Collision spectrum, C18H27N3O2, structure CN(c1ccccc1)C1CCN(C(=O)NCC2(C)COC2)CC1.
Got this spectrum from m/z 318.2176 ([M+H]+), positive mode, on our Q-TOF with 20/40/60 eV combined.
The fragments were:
STRONG | 318.218, 211.145
MEDIUM | 189.103, 146.097, 139.087, 132.082, 110.061, 84.082
WEAK | 217.134
